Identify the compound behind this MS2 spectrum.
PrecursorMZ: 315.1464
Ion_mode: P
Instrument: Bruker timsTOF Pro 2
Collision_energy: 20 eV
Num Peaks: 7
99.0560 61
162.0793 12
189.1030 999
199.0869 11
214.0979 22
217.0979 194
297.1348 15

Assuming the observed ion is [M+H]+, M is 315.1464 - 1.0073 = 314.1391 Da.
10 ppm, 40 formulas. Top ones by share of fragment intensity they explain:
C9H18N10OS +1.7 ppm, 100%
C16H18N4O3 +3.9 ppm, 100%
C11H19ClN8O +6.6 ppm, 100%
Rather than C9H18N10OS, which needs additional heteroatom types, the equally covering C16H18N4O3 is selected (+3.9 ppm, RDBE 10).
Diagnostic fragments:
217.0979 C12H13N2O2+, loss of C4H6N2O
189.1030 C11H13N2O+, loss of C5H6N2O2
99.0560 C4H7N2O+, loss of C12H12N2O2
Here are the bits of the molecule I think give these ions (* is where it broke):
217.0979 *C(=O)C(C)Nc1ccc2c(c1)NC(=O)CC2
189.1030 *C(C)Nc1ccc2c(c1)NC(=O)CC2
99.0560 *Nc1cc(C)on1
The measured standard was N-(5-methyl-1,2-oxazol-3-yl)-2-[(2-oxo-1,2,3,4-tetrahydroquinolin-7-yl)amino]propanamide (C16H18N4O3), SMILES Cc1cc(NC(=O)C(C)Nc2ccc3c(c2)NC(=O)CC3)no1.
